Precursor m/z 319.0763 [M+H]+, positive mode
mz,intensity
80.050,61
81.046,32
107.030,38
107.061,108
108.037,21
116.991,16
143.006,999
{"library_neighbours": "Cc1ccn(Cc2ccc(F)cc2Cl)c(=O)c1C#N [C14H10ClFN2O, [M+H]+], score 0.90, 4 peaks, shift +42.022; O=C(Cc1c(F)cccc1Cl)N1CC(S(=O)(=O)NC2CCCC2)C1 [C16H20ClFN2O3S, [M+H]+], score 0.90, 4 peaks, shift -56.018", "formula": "C15H12ClFN4O", "precursor_ion": "C15H13ClFN4O+", "smiles": "Fc1ccc(Cc2noc(C3(n4cccn4)CC3)n2)cc1Cl", "instrument": "Bruker timsTOF Pro 2", "collision_energy": "40 eV", "ccs": "170.3"}
